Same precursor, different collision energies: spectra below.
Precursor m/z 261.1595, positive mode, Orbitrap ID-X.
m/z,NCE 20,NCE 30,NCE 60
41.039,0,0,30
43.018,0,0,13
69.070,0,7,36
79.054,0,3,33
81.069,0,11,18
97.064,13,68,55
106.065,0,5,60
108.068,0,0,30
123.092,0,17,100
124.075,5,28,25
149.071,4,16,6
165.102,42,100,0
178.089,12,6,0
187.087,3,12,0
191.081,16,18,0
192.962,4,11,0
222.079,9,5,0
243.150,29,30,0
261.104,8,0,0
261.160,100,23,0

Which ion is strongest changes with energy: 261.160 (C15H21N2O2+) at the low end, 123.092 (C7H11N2+) at the high end.
Q: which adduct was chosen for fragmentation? [M+H]+. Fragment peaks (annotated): 243.150 C15H19N2O+; 191.081 C10H11N2O2+; 187.087 C11H11N2O+; 165.102 C9H13N2O+; 149.071 C8H9N2O+; 123.092 C7H11N2+; 106.065 C7H8N+; 97.064 C6H9O+. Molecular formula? C15H20N2O2. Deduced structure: CC(=O)Nc1cccc(NC(=O)C2CC2(C)C)c1C.
